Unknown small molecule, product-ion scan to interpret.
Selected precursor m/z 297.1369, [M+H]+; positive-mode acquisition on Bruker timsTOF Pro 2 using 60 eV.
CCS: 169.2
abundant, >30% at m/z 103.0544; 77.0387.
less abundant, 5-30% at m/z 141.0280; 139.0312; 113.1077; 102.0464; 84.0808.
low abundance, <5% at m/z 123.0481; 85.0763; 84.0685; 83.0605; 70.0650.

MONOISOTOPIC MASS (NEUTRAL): 296.1292. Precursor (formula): C15H22ClN2O2+. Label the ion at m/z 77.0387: C6H5+. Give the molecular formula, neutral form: C15H21ClN2O2. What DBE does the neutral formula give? 6. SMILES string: CC(C(=O)O)N1CCN(C(C)c2ccc(Cl)cc2)CC1.
